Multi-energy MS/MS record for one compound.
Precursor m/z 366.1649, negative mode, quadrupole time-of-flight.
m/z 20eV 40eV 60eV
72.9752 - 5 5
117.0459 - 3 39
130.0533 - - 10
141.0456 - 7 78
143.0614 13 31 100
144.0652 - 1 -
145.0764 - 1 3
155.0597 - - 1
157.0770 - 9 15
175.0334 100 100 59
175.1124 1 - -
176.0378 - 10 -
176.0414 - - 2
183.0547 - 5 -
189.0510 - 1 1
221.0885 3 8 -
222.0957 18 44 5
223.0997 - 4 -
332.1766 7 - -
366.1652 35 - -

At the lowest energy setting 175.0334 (C9H7N2S-) is the base peak; at the highest, 143.0614 (C9H7N2-) is.
How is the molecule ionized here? [M-H]-
Fragment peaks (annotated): 222.0957 C12H16NOS-; 175.0334 C9H7N2S-; 143.0614 C9H7N2-; 130.0533 C8H6N2-; 117.0459 C7H5N2-
Chemical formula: C21H25N3OS
Candidate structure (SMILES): CC(CCc1ccccc1)NC(=O)CSC(C)c1nc2ccccc2[nH]1
